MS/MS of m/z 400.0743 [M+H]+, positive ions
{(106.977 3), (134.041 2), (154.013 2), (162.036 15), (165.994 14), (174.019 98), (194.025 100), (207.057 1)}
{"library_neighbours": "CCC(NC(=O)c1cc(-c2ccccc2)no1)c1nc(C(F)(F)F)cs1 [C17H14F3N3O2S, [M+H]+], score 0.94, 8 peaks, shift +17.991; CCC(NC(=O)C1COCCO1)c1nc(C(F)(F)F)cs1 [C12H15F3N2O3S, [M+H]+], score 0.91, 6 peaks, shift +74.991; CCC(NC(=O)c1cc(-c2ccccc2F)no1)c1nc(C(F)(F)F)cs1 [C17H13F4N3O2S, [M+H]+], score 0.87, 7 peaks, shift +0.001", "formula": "C17H13F4N3O2S", "smiles": "CCC(NC(=O)c1cc(-c2cccc(F)c2)no1)c1nc(C(F)(F)F)cs1", "instrument": "Bruker timsTOF Pro 2", "collision_energy": "40 eV", "ccs": "191.8"}
